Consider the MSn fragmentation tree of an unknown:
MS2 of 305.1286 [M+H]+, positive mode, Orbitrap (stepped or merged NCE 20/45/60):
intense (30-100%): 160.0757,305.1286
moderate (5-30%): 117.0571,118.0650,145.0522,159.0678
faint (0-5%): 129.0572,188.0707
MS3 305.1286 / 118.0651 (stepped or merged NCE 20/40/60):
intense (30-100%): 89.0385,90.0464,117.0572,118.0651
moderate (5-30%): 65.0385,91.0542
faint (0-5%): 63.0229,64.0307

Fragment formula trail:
C19H17N2O2+, minus C11H9NO2 gives C8H8N+
{"formula": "C19H16N2O2", "smiles": "COc1ccc2nccc(C(=O)N3Cc4ccccc4C3)c2c1"}
